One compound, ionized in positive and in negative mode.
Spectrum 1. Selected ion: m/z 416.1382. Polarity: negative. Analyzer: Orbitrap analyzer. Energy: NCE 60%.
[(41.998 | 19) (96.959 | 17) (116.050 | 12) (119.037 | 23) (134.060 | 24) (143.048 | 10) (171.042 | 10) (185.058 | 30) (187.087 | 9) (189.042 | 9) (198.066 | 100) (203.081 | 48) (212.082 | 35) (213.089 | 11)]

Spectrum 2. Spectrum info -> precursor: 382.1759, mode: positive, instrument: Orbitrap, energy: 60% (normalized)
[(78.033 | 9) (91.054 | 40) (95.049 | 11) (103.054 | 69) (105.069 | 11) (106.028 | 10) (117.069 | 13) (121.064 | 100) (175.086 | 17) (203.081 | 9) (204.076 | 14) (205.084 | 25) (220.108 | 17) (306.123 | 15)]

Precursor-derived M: 381.1688 from 416.1382 as [M+Cl]-, 381.1686 from 382.1759 as [M+H]+.
{"formula": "C21H23N3O4", "fragments": "from the [M+Cl]- precursor, 187.087 C11H11N2O-, 41.998 CNO-", "name": "EiM08-20111", "smiles": "COC(=O)C(Cc1ccccc1)NC(=O)c1cc(C(C)C)nc2onc(C)c12"}
